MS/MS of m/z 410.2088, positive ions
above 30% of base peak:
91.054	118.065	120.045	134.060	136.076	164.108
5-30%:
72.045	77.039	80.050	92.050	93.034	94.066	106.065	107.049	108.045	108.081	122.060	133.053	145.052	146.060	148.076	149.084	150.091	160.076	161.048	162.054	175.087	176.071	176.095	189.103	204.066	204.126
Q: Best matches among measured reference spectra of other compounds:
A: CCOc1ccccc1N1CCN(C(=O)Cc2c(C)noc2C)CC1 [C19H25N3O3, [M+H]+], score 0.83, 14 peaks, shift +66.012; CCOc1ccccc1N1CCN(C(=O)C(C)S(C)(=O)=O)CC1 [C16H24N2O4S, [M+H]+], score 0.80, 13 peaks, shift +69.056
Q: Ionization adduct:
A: [M+H]+
Q: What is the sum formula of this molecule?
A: C23H27N3O4
Q: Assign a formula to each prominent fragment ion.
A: 164.108 C10H14NO+, 136.076 C8H10NO+, 134.060 C8H8NO+, 120.045 C7H6NO+, 91.054 C7H7+
Q: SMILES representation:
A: CCOc1ccccc1N1CCN(C2CC(=O)N(c3ccccc3OC)C2=O)CC1
Q: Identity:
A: 3-[4-(2-ethoxyphenyl)piperazin-1-yl]-1-(2-methoxyphenyl)pyrrolidine-2,5-dione
Q: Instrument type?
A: Bruker timsTOF Pro 2
Q: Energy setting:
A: 60 eV
Q: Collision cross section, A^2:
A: 195.7
